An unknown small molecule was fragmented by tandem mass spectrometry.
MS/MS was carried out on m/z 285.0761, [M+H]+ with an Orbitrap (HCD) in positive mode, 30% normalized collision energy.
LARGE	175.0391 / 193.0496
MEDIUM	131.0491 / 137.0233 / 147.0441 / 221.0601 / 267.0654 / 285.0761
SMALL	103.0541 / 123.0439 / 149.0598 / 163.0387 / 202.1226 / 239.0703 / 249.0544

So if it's [M+H]+, the molecule itself is 285.0761 - 1.0073 = 284.0688 Da.
Neutral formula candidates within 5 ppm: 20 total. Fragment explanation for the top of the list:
C7H14FN4O5P +0.8 ppm, 91%
C16H12O5 +1.2 ppm, 99%
C14H14F2O2S +2.0 ppm, 96%
C13H13FO6 -2.8 ppm, 89%
Anyone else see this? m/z 221.0601 fits C15H9O2+ from C16H12O5 but nothing from C14H14F2O2S.
Looks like C16H12O5 is the answer: fragments fit, +1.2 ppm, RDBE 11.
Identify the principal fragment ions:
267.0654 C16H11O4+, loss of water (H2O)
221.0601 C15H9O2+, loss of CH4O3
193.0496 C10H9O4+, loss of C6H4O
175.0391 C10H7O3+, loss of C6H6O2
147.0441 C9H7O2+, loss of C7H6O3; coumaroyl acylium
137.0233 C7H5O3+, loss of C9H8O2
131.0491 C9H7O+, loss of C7H6O4
Observed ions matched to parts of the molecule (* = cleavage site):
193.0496 *OCC(=Cc1ccc(O)c(O)c1)C(*)=O
175.0391 *C=C1COc2cc(O)ccc2C1=O
147.0441 *CC(*)=Cc1ccc(O)c(O)c1
137.0233 *Oc1cc(O)ccc1C(*)=O
This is Sappanone a (C16H12O5): Oc1cc(C=C2COc3cc(O)ccc3C2=O)ccc1O
Assign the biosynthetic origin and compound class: Shikimates and Phenylpropanoids > Flavonoids > Aurones
Organism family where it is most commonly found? Fabaceae
